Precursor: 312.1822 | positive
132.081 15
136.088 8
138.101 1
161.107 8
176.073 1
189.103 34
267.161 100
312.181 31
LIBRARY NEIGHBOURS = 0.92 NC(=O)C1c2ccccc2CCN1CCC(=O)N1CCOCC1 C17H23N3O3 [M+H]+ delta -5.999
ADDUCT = [M+H]+
FORMULA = C17H21N5O
FRAGMENTS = 267.161 C16H19N4+; 189.103 C11H13N2O+; 161.107 C10H13N2+; 136.088 C7H10N3+; 132.081 C9H10N+
SMILES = Cn1c(CN2CCc3ccccc3C2C(N)=O)nnc1C1CC1
INSTRUMENT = Bruker timsTOF Pro 2
COLLISION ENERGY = 20 eV
CCS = 174.7
